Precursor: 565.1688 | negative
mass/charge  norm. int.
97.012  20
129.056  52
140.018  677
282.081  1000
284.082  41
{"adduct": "[2M-H]-", "formula": "C13H17NO4S", "fragments": "282.081 C13H16NO4S-; 140.018 C6H6NOS-; 129.056 C6H9O3-", "name": "4-{[(5-methylthiophen-2-yl)formamido]methyl}oxane-4-carboxylic acid", "smiles": "Cc1ccc(C(=O)NCC2(C(=O)O)CCOCC2)s1", "instrument": "Bruker timsTOF Pro 2", "collision_energy": "60 eV", "ccs": "221.3"}
